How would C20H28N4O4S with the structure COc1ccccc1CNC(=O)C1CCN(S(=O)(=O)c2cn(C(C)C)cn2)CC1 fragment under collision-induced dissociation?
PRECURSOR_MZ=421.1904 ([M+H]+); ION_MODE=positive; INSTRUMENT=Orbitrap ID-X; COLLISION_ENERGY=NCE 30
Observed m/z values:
(91.054,0.03)
(93.070,0.03)
(111.091,0.03)
(121.065,1.00)
(256.111,0.08)
(284.107,0.13)
(299.118,0.03)
(421.190,0.07)
